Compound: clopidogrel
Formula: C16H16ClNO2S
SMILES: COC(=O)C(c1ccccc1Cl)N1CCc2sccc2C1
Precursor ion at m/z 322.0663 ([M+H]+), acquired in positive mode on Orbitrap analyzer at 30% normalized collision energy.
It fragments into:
184.052 100 = C9H11ClNO+
212.047 71 = C10H11ClNO2+
183.021 23 = C9H8ClO2+
152.026 20 = C8H7ClN+
155.026 11 = C8H8ClO+
